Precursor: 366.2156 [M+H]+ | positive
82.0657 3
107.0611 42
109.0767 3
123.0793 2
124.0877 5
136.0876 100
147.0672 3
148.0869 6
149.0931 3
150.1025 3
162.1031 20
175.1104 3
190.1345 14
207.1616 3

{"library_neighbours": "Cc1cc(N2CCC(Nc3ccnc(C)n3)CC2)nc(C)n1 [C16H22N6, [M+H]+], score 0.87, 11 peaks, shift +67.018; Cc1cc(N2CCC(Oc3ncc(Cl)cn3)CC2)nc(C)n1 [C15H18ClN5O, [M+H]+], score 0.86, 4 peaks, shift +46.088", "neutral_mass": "365.2076", "candidate_formulas": "C18H23N9 (+1.9 ppm), C17H33ClFN3S (+4.2 ppm), C15H27N9S (-7.4 ppm), C12H27F4N5O3 (+9.1 ppm), C16H31NO8 (+9.2 ppm); 32 CHNOPSFCl formulas within 10 ppm", "formula": "C18H23N9", "smiles": "Cc1cc(N2CCC(Nc3cc(-n4cccn4)nc(N)n3)CC2)nc(C)n1", "instrument": "Bruker timsTOF Pro 2", "collision_energy": "60 eV", "ccs": "183.6"}
